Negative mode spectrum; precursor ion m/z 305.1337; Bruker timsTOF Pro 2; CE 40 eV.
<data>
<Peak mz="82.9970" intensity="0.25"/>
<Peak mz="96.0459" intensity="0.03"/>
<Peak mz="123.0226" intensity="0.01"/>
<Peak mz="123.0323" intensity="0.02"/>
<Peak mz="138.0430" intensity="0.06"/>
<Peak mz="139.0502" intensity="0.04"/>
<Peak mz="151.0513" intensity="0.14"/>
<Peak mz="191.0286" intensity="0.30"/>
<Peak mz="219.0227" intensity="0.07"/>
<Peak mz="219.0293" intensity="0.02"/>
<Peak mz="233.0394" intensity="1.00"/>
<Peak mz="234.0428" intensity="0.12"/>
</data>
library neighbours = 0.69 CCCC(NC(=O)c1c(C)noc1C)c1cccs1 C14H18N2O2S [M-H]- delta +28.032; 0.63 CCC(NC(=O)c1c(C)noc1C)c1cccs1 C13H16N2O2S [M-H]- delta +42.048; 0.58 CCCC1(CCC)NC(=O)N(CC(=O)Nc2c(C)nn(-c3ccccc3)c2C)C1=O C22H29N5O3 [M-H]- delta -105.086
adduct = [M-H]-
candidate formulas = C16H22N2O2S (+2.5 ppm), C13H20F2N2O4 (+6.1 ppm), C9H19FN8OS (+7.6 ppm); 32 CHNOPSFCl formulas within 10 ppm
formula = C16H22N2O2S
fragments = 233.0394 C11H9N2O2S-, 191.0286 C9H7N2OS-, 82.9970 C4H3S-
groups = amide, thiophene
smiles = CCC(CC)C(NC(=O)c1c(C)noc1C)c1cccs1
